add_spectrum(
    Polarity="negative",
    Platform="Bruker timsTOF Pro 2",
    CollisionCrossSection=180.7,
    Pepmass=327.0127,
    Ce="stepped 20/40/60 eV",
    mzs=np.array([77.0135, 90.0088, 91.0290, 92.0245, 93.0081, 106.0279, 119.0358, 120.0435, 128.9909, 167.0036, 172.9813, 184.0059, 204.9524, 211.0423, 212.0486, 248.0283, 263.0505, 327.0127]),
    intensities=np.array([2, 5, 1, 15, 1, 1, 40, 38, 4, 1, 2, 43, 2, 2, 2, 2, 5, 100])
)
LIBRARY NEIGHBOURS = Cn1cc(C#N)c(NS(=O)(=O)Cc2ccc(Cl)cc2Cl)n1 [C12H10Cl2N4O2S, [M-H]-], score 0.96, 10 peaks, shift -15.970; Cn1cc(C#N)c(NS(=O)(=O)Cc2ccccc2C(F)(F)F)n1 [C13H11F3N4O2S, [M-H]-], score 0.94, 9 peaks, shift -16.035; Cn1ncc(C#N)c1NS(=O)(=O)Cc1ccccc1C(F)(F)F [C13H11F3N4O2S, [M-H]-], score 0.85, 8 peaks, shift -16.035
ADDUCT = [M-H]-
NEUTRAL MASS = 328.0197
FORMULA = C12H10ClFN4O2S
PRECURSOR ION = C12H9ClFN4O2S-
FRAGMENTS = 184.0059 C5H4N4O2S-; 128.9909 C6H3ClF-; 119.0358 C5H3N4-; 92.0245 C4H2N3-; 90.0088 C4N3-
SMILES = Cn1cc(C#N)c(NS(=O)(=O)Cc2ccc(Cl)c(F)c2)n1
